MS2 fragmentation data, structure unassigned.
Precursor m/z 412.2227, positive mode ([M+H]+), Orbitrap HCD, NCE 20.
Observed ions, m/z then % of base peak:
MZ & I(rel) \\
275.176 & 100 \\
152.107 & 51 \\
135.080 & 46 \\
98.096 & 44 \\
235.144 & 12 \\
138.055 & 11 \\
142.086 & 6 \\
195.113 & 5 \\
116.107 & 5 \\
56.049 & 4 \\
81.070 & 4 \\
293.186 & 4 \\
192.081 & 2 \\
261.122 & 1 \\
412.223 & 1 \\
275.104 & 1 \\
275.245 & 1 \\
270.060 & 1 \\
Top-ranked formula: C23H29N3O4. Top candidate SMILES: COc1ccc(CCNC(=O)NC2CCCC(OC(=O)Nc3ccccc3)C2)cc1.
